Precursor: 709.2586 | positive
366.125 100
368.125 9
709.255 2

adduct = [2M+Na]+
formula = C18H21N3O2S
instrument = Bruker timsTOF Pro 2
collision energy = 20/40/60 eV combined
ccs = 273.5
